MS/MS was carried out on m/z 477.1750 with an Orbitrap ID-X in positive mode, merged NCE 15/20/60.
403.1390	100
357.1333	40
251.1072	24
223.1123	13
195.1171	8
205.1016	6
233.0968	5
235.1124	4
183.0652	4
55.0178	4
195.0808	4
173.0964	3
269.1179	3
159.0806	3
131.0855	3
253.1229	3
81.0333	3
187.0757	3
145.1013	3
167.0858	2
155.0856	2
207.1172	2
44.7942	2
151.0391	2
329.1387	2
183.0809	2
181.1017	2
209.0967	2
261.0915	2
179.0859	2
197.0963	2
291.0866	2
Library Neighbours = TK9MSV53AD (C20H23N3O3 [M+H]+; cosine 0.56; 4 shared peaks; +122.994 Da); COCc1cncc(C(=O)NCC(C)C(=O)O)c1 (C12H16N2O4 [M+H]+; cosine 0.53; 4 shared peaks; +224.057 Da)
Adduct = [M+H]+
Neutral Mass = 476.1682
Formula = C24H28O10
Fragments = 403.1390 C21H23O8+, 357.1333 C20H21O6+, 251.1072 C17H15O2+
Rdbe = 11
Class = Terpene lactones
Smiles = COC(=O)C1(O)C(OC(C)=O)CCC2C3(CC(c4ccoc4)OC3=O)C(C)=CCC21C(=O)OC
